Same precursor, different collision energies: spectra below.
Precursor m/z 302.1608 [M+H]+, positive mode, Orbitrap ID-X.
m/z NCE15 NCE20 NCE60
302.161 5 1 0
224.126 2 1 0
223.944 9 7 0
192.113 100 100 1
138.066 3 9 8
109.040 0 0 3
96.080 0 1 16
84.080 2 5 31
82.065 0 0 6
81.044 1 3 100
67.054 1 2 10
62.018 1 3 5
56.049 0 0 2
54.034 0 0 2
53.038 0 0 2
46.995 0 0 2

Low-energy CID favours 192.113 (C10H14N3O+), whereas high-energy CID favours 81.044 (C4H5N2+).
1. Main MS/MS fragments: 192.113 C10H14N3O+, 96.080 C6H10N+, 84.080 C5H10N+, 81.044 C4H5N2+
2. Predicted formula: C15H19N5O2
3. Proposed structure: Cc1ccc(OC2CCCN(C(=O)Cn3cccn3)C2)nn1
